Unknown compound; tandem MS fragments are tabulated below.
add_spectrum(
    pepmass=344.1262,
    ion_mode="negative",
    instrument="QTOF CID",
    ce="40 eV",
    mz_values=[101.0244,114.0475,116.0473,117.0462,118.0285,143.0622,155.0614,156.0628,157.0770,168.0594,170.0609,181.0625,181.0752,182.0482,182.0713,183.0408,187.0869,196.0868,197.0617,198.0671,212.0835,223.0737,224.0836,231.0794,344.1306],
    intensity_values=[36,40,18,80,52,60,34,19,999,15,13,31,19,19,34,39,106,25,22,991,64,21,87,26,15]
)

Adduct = [M-H]-
Fragments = 198.0671 C11H8N3O-, 187.0869 C11H11N2O-, 157.0770 C10H9N2-
Formula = C17H19N3O5
Rdbe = 10
Smiles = COc1ccccc1-c1nn(C)cc1C(=O)N1CCOC(C(=O)O)C1
